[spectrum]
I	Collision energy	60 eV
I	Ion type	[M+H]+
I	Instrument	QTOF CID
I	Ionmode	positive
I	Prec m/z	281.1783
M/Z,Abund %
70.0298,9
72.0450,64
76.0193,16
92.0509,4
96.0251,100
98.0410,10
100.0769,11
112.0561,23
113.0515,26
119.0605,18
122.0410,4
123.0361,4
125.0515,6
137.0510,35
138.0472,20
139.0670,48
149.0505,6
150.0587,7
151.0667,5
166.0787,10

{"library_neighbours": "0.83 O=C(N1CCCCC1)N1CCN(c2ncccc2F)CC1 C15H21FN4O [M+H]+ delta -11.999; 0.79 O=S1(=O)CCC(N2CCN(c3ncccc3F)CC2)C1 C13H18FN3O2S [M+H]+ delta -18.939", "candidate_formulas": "C14H21FN4O (+3.9 ppm), C14H24N4S (-4.1 ppm), C15H30Cl2 (-5.1 ppm), C14H29FS2 (+5.5 ppm); 13 CHNOPSFCl formulas within 10 ppm", "formula": "C14H21FN4O", "precursor_ion": "C14H22FN4O+", "groups": "urea; pyridine; piperazine; aryl fluoride", "smiles": "CCN(CC)C(=O)N1CCN(c2ncccc2F)CC1"}
